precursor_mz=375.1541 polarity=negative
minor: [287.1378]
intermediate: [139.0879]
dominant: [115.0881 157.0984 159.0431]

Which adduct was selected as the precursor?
[M+HCOO]-
What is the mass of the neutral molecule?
330.1555
Which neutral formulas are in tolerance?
C16H21F3N2O2 (+1.2 ppm), C12H28FN2O3PS (+5.1 ppm), C18H22N2O4 (-6.2 ppm), C14H20F6N2 (+8.6 ppm), C12H26O10 (+10.0 ppm); 46 CHNOPSFCl formulas within 10 ppm
Provide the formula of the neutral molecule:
C16H21F3N2O2
Elucidated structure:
CC(=O)NC(C(=O)NCCc1ccc(C(F)(F)F)cc1)C(C)C
Which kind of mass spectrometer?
Bruker timsTOF Pro 2
Collision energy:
40 eV
CCS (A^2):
184.8
